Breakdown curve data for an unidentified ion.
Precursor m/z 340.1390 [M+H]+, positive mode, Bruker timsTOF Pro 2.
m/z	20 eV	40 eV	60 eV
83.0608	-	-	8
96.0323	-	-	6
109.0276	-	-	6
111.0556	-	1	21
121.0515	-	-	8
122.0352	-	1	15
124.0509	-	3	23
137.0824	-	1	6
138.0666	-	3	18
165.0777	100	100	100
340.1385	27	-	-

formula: C15H16F3N5O
smiles: CN(Cc1cc(F)c(F)c(F)c1)C(=O)Nc1cncnc1N(C)C
